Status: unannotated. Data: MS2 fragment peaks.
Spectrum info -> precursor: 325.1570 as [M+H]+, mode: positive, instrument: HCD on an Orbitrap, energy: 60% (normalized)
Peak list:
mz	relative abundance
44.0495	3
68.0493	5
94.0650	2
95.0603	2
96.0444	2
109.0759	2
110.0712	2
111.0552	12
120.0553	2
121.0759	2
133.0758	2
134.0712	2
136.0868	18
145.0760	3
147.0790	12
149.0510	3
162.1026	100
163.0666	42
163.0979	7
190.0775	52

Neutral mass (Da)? 324.1499
Formula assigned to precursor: C17H18FN6+
Interpreted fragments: 190.0775 C10H9FN3+; 163.0979 C8H11N4+; 162.1026 C9H12N3+; 149.0510 C8H6FN2+; 136.0868 C7H10N3+; 68.0493 C4H6N+; 44.0495 C2H6N+
m/z 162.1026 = C9H12N3+
Precursor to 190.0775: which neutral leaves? C7H9N3
Molecular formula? C17H17FN6
DBE: 12
Which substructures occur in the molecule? aniline nitrogen; benzene ring; piperazine; pyrimidine; aryl fluoride
Structure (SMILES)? c1(N2CCN(c3nccc(C)n3)CC2)ncnc2cc(F)ccc12
